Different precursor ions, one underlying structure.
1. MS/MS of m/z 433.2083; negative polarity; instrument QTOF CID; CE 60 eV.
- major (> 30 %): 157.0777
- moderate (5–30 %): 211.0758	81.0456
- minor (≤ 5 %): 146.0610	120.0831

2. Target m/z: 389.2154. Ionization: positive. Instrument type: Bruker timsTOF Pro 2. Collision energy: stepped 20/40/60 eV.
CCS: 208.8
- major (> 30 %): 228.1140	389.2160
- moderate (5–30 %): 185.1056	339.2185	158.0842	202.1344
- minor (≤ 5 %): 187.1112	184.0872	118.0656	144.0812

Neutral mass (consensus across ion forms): 388.2101 from 433.2083 as [M+HCOO]-, 388.2081 from 389.2154 as [M+H]+
{"formula": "C21H26F2N4O", "fragments": "from the [M+HCOO]- precursor, 157.0777 C10H9N2-; 81.0456 C4H5N2-", "smiles": "Cc1nccn1-c1ccc(C(C)NC(=O)NC2CCC3(CC2)CC3(F)F)cc1"}
